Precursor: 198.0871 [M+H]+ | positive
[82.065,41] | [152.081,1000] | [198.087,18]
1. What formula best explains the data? C8H11N3O3
2. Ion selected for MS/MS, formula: C8H12N3O3+
3. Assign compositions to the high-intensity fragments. 152.081 C7H10N3O+
4. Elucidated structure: O=C(O)Cn1nc2n(c1=O)CCCC2
5. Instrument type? Orbitrap ID-X
6. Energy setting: NCE 30
